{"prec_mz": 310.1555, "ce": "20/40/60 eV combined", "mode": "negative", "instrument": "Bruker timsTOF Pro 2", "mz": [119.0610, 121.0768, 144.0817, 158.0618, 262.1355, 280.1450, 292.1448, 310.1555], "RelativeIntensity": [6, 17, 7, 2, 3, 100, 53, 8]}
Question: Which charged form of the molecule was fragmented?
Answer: [M-H]-
Question: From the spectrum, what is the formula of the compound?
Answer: C18H21N3O2
Question: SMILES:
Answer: O=C(c1[nH]nc2c1CCCC2)N1CCc2ccccc2C1CO
